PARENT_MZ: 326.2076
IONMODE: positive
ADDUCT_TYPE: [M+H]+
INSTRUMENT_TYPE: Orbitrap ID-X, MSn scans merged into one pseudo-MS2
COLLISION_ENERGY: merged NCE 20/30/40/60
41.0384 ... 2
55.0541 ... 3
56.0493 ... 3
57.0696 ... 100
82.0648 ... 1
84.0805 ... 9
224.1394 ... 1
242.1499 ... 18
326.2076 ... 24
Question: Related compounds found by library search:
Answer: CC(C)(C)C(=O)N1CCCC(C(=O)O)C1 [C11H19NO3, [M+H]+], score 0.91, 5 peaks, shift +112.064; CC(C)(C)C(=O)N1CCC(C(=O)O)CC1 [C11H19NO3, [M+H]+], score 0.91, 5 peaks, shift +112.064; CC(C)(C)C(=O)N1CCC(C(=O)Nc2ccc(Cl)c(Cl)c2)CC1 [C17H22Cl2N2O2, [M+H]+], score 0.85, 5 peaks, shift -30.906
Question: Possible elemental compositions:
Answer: C16H27N3O4 (+0.5 ppm), C16H33ClFNS (-0.9 ppm), C13H28FN3O5 (-3.0 ppm), C11H28ClN7O2 (+3.1 ppm), C17H23N7 (-3.6 ppm); 11 CHNOPSFCl formulas within 5 ppm
Question: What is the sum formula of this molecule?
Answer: C16H27N3O4
Question: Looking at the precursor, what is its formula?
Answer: C16H28N3O4+
Question: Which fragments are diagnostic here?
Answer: 84.0805 = tetrahydropyridinium (piperidine type); 57.0696 = butyl cation
Question: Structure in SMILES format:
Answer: COCCN1C(=O)CN(C2CCN(C(=O)C(C)(C)C)CC2)C1=O
